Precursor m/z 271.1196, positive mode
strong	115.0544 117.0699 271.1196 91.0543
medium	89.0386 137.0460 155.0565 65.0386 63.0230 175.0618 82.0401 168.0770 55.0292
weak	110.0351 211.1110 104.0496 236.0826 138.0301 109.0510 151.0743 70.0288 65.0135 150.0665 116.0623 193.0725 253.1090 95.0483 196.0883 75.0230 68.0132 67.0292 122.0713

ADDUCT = [M+H]+
NEUTRAL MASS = 270.1117
CANDIDATE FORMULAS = C11H23FO2S2 (-0.1 ppm), C8H20Cl2N6 (-1.2 ppm), C14H14N4O2 (+2.4 ppm), C12H19N2O3P (-3.7 ppm); 11 CHNOPSFCl formulas within 5 ppm
FORMULA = C14H14N4O2
FRAGMENTS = 175.0618 C8H7N4O+; 155.0565 C5H7N4O2+; 137.0460 C5H5N4O+; 117.0699 C9H9+; 115.0544 C9H7+; 110.0351 C4H4N3O+; 91.0543 C7H7+; 89.0386 C7H5+
GROUPS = amide; benzene ring; pyrimidine
SMILES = O=C(NO)c1cnc(NC2(c3ccccc3)CC2)nc1
INSTRUMENT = Orbitrap ID-X, MSn scans merged into one pseudo-MS2
COLLISION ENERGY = stepped or merged NCE 20/30/40/60
